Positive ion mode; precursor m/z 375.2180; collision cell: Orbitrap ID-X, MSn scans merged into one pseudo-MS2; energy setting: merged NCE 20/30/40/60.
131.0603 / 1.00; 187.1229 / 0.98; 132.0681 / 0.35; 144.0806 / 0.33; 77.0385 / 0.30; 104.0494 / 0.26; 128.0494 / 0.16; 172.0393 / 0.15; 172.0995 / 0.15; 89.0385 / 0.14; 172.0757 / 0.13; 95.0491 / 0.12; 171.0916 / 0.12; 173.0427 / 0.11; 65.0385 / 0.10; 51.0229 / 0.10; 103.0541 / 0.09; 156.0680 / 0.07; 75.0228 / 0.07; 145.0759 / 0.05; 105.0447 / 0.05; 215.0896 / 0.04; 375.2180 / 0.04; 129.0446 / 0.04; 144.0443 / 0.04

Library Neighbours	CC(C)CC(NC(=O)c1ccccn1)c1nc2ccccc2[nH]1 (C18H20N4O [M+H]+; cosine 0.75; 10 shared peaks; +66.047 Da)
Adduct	[M+H]+
Candidate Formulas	C23H26N4O (+0.2 ppm), C13H32F2N6S2 (+2.5 ppm), C10H31ClN10OS (+4.2 ppm); 29 CHNOPSFCl formulas within 5 ppm
Formula	C23H26N4O
Diagnostic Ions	77.0385 = phenyl
Rdbe	13
Class	Organoheterocyclic compounds / Indoles and derivatives
Smiles	CC(C)CC(NC(=O)Cc1cn(C)c2ccccc12)c1nc2ccccc2[nH]1
